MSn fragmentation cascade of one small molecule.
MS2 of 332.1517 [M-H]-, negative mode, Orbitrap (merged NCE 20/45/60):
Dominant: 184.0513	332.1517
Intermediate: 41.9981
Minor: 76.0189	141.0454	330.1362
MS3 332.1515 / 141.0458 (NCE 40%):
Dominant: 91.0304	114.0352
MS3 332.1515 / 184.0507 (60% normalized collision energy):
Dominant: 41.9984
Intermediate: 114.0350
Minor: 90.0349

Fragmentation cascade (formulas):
C19H18N5O-, minus C10H13N3O gives C9H5N2-
C19H18N5O-, minus C9H12N2 gives C10H6N3O-
1. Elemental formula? C19H19N5O
2. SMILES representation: O=C(Nc1cccc(-c2ccn[nH]2)c1)c1ccc(N2CCCC2)nc1
